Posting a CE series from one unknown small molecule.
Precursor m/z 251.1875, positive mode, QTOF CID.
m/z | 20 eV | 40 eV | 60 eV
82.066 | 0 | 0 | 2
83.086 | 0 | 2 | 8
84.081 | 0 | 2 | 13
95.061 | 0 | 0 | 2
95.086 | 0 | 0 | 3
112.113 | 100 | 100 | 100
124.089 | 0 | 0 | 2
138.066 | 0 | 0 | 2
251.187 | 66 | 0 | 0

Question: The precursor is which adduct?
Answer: [M+H]+
Question: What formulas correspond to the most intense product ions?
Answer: 112.113 C7H14N+, 84.081 C5H10N+
Question: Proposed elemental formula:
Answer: C13H22N4O
Question: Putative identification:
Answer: N-(1,3-dimethyl-1H-pyrazol-5-yl)-2-(2-methylpiperidin-1-yl)acetamide
Question: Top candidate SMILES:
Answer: Cc1cc(NC(=O)CN2CCCCC2C)n(C)n1
